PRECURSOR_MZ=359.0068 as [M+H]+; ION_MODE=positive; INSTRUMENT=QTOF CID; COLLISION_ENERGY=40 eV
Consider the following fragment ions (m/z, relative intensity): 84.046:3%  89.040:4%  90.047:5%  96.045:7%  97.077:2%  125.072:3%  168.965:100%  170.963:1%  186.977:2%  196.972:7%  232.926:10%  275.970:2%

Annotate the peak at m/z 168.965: C7H6Br+
Q: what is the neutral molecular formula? C13H15BrN2O3S
What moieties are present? sulfonamide; benzene ring; aryl bromide
Identify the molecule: 5-bromo-N,2-dimethyl-N-[(3-methyl-1,2-oxazol-5-yl)methyl]benzene-1-sulfonamide
Putative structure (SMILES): c1c(C)noc1CN(C)S(=O)(=O)c1cc(Br)ccc1C
